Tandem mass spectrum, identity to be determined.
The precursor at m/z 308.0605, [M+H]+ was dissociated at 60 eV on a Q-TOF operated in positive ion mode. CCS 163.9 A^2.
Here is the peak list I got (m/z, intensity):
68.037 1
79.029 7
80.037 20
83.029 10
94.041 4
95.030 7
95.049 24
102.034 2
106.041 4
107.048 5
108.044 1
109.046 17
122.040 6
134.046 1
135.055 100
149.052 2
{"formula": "C12H10FN5O2S", "smiles": "Cc1c(F)cccc1S(=O)(=O)Nc1nc2ncccn2n1", "name": "3-fluoro-2-methyl-N-{[1,2,4]triazolo[1,5-a]pyrimidin-2-yl}benzene-1-sulfonamide"}
